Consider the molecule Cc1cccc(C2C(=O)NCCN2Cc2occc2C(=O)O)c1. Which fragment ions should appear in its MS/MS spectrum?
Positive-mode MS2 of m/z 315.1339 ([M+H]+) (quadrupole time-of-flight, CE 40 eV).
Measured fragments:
97.0293 | 12% "C5H5O2+"; 105.0708 | 4% "C8H9+"; 109.0292 | 3% "C6H5O2+"; 120.0818 | 5% "C8H10N+"; 125.0240 | 100% "C6H5O3+"; 150.0556 | 2% "C8H8NO2+"; 161.1085 | 2% "C10H13N2+"; 163.1238 | 3% "C10H15N2+"; 199.0761 | 3%; 226.0867 | 5% "C14H12NO2+"; 244.0971 | 3% "C14H14NO3+"
Ion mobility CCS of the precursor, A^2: 170.4
